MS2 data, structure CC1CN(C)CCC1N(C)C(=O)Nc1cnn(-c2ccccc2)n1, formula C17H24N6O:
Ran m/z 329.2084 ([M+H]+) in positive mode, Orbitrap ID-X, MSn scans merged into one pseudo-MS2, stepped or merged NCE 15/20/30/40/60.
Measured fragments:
41.0386 (9, C3H5+), 44.0494 (5, C2H6N+), 55.0542 (2, C4H7+), 69.0697 (41, C5H9+), 70.0650 (2, C4H8N+), 82.0650 (3, C5H8N+), 83.0728 (3, C5H9N+), 84.0806 (3, C5H10N+), 112.1119 (100, C7H14N+), 143.1540 (58, C8H19N2+), 329.2082 (5, C17H25N6O+)
